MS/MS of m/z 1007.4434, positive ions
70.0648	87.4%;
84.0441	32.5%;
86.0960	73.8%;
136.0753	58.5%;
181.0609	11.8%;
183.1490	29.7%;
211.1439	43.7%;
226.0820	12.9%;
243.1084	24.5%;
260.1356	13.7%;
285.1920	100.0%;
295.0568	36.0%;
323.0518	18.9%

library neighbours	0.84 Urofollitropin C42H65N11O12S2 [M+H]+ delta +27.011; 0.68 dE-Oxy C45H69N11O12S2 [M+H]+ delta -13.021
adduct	[M+H]+
formula	C43H66N12O12S2
diagnostic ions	136.0753 = tyrosine immonium, 86.0960 = leucine/isoleucine immonium, 70.0648 = pyrrolinium (proline/pyrrolidine immonium)
class	Amino acids, peptides, and analogues
np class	Amino acids and Peptides; Oligopeptides
smiles	CCC(C)C1NC(=O)C(Cc2ccc(O)cc2)NC(=O)C(N)CSSCC(C(=O)N2CCCC2C(=O)NC(CC(C)C)C(=O)NCC(N)=O)NC(=O)C(CC(N)=O)NC(=O)C(CCC(N)=O)NC1=O
name	oxystin
instrument	Orbitrap ID-X
collision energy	merged NCE 20/30/60
